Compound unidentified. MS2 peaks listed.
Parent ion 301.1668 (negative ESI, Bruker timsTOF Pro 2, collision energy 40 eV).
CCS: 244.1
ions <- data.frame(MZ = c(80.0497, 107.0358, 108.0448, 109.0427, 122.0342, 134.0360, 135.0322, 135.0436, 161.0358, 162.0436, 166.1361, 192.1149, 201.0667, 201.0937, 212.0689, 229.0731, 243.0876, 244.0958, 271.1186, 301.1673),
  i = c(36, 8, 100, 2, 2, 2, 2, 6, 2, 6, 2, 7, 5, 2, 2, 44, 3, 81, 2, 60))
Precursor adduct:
[M-H]-
Candidate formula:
C16H22N4O2
Report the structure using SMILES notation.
n1(C)nc(CC(C)(C)C)cc1NC(=O)c1cc(C)nc(O)c1
